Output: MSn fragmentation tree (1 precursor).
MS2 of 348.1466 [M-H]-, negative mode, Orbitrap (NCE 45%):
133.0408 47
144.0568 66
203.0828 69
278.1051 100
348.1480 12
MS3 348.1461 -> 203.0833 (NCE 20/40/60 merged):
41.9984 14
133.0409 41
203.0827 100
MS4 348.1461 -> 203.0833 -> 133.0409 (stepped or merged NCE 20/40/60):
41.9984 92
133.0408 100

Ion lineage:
C19H18N5O2- -(C8H7N3)-> C11H11N2O2- -(C4H6O)-> C7H5N2O-
formula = C19H19N5O2
smiles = c1(-c2cccc(C(=O)Nc3cccc(NC(=O)C(C)C)c3)c2)ncn[nH]1
